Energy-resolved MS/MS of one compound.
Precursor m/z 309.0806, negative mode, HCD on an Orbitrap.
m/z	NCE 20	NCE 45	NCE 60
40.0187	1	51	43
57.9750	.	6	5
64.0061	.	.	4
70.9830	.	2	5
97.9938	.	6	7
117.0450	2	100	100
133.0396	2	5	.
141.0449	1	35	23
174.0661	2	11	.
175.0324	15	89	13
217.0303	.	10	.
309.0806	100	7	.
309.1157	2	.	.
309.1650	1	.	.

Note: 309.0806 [C16H13N4OS-] is the top peak at low CE, replaced by 117.0450 [C7H5N2-] once the energy is high.
adduct	[M-H]-
formula	C16H14N4OS
smiles	c1ccccc1Nc1nc(C(=O)NCc2ccncc2)cs1
